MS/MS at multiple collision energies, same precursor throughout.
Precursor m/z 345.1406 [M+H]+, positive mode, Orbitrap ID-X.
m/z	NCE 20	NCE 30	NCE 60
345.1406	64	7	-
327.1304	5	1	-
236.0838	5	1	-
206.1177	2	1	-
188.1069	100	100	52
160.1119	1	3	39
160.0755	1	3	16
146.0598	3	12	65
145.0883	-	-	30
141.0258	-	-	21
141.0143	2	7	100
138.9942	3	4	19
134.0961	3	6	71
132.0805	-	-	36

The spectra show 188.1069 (C12H14NO+) as the strongest signal at low energy, with 141.0143 (C7H3F2O+) taking its place at high energy.
- Main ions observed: 188.1069 C12H14NO+; 160.1119 C11H14N+; 160.0755 C10H10NO+; 146.0598 C9H8NO+; 145.0883 C10H11N+; 141.0143 C7H3F2O+; 134.0961 C9H12N+; 132.0805 C9H10N+
- Composition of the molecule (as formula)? C19H18F2N2O2
- Which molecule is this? N-[1-(3,4-dimethylphenyl)-2-oxopyrrolidin-3-yl]-3,5-difluorobenzamide
- Assigned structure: Cc1ccc(N2CCC(NC(=O)c3cc(F)cc(F)c3)C2=O)cc1C
